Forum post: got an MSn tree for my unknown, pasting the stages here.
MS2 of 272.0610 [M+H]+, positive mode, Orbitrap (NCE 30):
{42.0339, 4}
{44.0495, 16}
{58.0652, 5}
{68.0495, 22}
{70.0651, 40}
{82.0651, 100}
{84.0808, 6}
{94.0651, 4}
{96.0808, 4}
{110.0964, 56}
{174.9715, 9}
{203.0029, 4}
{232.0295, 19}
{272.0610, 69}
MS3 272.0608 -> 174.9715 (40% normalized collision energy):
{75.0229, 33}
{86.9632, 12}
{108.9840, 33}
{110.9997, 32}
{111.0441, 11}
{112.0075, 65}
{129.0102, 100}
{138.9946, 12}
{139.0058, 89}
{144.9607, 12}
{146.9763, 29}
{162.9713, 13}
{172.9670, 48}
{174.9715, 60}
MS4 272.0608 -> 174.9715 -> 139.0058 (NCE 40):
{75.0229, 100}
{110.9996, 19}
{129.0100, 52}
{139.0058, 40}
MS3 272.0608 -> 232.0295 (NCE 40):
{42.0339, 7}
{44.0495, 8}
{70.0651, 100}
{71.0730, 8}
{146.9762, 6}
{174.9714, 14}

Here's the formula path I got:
C13H16Cl2NO+ -(C6H11N)-> C7H5Cl2O+
C13H16Cl2NO+ -(C3H4)-> C10H12Cl2NO+
What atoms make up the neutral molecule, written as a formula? C13H15Cl2NO. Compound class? Benzene and substituted derivatives / Halobenzenes. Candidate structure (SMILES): C#CCN(C)CCCOc1ccc(Cl)cc1Cl. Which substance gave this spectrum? Clorgiline.
